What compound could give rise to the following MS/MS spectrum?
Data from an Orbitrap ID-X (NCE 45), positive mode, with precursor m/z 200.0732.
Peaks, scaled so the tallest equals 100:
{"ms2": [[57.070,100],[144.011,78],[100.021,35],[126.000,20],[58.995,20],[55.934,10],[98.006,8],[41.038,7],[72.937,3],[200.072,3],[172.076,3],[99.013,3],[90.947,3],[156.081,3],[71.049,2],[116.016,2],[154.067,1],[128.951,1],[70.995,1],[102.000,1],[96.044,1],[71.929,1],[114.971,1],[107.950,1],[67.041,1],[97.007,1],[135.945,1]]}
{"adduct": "[M+H]+", "formula": "C9H13NO2S", "smiles": "OC(=O)c1cnc(CC(C)(C)C)s1"}
